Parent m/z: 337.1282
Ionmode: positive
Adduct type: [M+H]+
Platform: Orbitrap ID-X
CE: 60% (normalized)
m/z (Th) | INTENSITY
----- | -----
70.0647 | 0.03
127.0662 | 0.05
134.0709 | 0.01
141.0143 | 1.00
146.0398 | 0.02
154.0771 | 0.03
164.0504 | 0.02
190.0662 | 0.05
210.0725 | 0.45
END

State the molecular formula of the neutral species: C16H15F3N4O
2D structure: Cc1ncnc(N2CCN(C(=O)c3c(F)cccc3F)CC2)c1F
Name: 4-[4-(2,6-difluorobenzoyl)piperazin-1-yl]-5-fluoro-6-methylpyrimidine
